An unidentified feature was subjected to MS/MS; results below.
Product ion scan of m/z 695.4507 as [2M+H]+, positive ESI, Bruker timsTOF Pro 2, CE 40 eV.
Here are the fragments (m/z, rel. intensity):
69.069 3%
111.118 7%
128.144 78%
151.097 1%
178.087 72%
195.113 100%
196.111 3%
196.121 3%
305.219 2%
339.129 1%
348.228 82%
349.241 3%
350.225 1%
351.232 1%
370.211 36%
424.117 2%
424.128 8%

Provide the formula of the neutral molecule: C19H29N3O3. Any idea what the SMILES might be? COCC(=O)Nc1cccc(CNC(=O)NCC2CCC(C)CC2)c1.
